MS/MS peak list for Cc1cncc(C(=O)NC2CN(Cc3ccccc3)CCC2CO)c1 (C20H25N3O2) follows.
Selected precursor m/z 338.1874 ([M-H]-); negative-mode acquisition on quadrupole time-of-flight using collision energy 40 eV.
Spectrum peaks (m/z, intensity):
{m/z 338.185 intensidad 20 <C20H24N3O2->, m/z 135.056 intensidad 100 <C7H7N2O->, m/z 134.061 intensidad 12 <C8H8NO->, m/z 121.039 intensidad 4 <C6H5N2O->, m/z 109.053 intensidad 10 <C6H7NO->, m/z 92.051 intensidad 17 <C6H6N->}
